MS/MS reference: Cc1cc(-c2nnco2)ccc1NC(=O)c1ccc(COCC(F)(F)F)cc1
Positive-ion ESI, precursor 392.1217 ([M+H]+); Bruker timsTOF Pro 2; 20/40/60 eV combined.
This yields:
(89.039 337) = C7H5+ / (90.046 146) / (107.050 44) / (118.042 261) / (135.045 315) / (177.066 51) / (189.052 114) = C9H8F3O+ / (200.046 320)
(217.048 999) = C10H8F3O2+ / (231.092 29) / (250.088 33) / (264.114 47) / (274.098 87) / (292.109 701) = C17H14N3O2+ / (350.100 151) / (392.122 581) = C19H17F3N3O3+
Collision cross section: 201.5
